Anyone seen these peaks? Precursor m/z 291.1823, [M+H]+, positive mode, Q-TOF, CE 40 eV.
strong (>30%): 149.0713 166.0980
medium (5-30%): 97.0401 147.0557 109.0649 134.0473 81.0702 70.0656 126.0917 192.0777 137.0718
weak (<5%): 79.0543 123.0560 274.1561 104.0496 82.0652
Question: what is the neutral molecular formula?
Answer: C15H22N4O2
Question: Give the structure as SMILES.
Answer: NC1CCCC1CC(=O)N1CCCC1c1ccc(O)nn1
